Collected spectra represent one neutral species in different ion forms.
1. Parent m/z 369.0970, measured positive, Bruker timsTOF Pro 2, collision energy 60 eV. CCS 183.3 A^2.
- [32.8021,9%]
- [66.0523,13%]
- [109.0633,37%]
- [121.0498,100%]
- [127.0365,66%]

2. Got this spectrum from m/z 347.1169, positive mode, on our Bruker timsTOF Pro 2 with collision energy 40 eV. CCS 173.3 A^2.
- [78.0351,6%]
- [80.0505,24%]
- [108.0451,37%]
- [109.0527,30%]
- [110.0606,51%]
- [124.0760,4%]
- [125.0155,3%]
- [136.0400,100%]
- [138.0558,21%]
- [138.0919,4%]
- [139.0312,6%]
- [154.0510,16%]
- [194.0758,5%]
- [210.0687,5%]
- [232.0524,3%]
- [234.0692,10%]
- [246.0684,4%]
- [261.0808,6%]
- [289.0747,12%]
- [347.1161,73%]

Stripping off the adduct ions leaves 346.1078 from 369.0970 as [M+Na]+; 346.1096 from 347.1169 as [M+H]+.
Neutral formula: C18H19ClN2O3
Which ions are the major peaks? from the [M+H]+ precursor, 138.0558 C7H8NO2+, 136.0400 C7H6NO2+, 110.0606 C6H8NO+, 108.0451 C6H6NO+, 80.0505 C5H6N+
Enter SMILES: CC1COC(c2cccc(Cl)c2)CN1C(=O)c1ccn(C)c(=O)c1
